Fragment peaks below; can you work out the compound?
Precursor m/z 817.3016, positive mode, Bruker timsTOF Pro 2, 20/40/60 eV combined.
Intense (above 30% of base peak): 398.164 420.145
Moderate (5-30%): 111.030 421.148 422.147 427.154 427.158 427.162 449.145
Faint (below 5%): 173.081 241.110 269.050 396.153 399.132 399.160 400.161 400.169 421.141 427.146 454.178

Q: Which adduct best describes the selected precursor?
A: [2M+Na]+
Q: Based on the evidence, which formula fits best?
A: C20H23N5O2S
Q: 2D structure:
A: Cc1cnc(C(=O)Nc2nc(-c3cc(C)n(CC4CCCO4)c3C)cs2)cn1
